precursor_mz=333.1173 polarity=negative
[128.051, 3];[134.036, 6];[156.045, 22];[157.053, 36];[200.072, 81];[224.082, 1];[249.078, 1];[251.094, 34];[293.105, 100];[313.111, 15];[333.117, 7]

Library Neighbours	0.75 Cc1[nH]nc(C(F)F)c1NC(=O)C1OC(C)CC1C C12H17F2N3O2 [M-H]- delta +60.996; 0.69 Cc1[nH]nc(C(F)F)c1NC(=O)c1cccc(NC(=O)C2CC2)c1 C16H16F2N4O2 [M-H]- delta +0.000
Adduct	[M-H]-
Formula	C16H16F2N4O2
Smiles	CC(=O)N1CCc2cc(C(=O)Nc3c(C(F)F)n[nH]c3C)ccc21
Name	1-acetyl-N-[3-(difluoromethyl)-5-methyl-1H-pyrazol-4-yl]-2,3-dihydro-1H-indole-5-carboxamide
Instrument	Bruker timsTOF Pro 2
Collision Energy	stepped 20/40/60 eV
Ccs	181.5
